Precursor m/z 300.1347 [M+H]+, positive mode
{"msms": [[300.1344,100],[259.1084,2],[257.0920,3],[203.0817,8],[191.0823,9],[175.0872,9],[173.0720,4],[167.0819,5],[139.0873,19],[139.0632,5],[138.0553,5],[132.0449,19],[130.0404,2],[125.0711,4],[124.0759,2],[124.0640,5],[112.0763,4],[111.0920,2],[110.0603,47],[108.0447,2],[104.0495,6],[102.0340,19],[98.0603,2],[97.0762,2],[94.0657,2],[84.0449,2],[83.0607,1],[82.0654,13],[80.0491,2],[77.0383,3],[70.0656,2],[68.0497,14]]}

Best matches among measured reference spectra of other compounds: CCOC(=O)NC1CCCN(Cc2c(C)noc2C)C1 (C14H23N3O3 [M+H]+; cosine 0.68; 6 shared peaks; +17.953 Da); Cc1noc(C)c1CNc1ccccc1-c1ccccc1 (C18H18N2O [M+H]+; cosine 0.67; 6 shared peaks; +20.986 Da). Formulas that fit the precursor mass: C16H17N3O3 (+1.4 ppm), C13H18FN3O4 (-2.4 ppm), C8H21N5O5S (+3.6 ppm), C11H17F4N3O2 (+5.8 ppm), C11H23FNO5P (-7.9 ppm); 32 CHNOPSFCl formulas within 10 ppm. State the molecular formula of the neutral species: C16H17N3O3. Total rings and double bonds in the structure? 10. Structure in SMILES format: O(CC(=O)N(C)Cc1c(C)noc1C)c1cccc(C#N)c1. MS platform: Bruker timsTOF Pro 2. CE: stepped 20/40/60 eV. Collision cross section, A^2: 158.4.
